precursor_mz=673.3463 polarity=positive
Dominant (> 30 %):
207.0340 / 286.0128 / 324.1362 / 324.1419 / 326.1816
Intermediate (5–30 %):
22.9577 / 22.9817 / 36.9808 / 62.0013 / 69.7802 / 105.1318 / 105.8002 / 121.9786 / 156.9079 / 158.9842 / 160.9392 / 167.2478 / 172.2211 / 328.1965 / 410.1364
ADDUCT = [2M+Na]+
FORMULA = C19H23N3O2
PRECURSOR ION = C38H46N6NaO4+
FRAGMENTS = 62.0013 C4N+
SMILES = COc1cccc(C2(C(=O)N3CCCC(c4ccn[nH]4)C3)CC2)c1
INSTRUMENT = Bruker timsTOF Pro 2
COLLISION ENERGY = 20/40/60 eV combined
CCS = 233.9
